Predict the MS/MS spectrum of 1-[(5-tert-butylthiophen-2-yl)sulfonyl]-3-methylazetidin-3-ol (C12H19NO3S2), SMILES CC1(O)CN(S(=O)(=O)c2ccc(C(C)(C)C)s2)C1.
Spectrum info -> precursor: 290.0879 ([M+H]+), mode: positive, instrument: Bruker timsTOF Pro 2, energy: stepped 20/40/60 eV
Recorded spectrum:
over 30%: 127.0579; 203.0197. 5 to 30%: 77.0391; 79.0547; 91.0547; 93.0704; 97.0111; 105.0703; 106.0777; 111.0266; 153.0737; 290.0880. up to 5%: 99.0268; 103.0547; 112.0330; 124.0344; 139.0578; 152.0533; 226.1263; 272.0779.
CCS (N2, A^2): 166.6
